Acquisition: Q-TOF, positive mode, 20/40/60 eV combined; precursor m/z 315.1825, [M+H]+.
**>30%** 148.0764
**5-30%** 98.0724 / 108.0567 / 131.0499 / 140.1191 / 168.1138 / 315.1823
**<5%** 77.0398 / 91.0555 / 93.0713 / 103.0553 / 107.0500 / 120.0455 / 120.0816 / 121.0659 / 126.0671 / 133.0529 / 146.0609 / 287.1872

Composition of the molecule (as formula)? C17H22N4O2. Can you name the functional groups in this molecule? amide; secondary amine; benzene ring; pyrazole. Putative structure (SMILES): Cc1cc(NC(=O)C2NCCOc3ccccc32)nn1C(C)C.
